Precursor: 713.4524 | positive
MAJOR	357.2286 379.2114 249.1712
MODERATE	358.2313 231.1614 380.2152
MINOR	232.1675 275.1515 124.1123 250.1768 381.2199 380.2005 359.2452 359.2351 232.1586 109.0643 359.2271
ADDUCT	[2M+H]+
NEUTRAL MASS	356.2212
FORMULA	C20H28N4O2
SMILES	Cn1ccc(C(=O)NC2CCCC3CN(C(=O)C4CC45CCC5)CC32)n1
INSTRUMENT	Bruker timsTOF Pro 2
COLLISION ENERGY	stepped 20/40/60 eV
CCS	268.7
